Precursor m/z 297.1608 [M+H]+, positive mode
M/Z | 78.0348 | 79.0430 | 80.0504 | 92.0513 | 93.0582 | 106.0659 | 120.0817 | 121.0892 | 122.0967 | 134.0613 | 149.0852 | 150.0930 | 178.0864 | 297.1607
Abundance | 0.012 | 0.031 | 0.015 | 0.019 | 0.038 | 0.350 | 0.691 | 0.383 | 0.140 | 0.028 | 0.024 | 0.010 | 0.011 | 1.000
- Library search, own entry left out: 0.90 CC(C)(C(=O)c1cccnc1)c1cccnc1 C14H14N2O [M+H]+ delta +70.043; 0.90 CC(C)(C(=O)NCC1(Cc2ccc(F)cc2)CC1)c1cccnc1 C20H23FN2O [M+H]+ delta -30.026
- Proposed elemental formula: C18H20N2O2
- SMILES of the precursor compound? COc1ccc2c(c1)CCN2C(=O)C(C)(C)c1cccnc1
- Instrument: Bruker timsTOF Pro 2
- Collision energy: 20/40/60 eV combined
- Collision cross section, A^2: 177.4
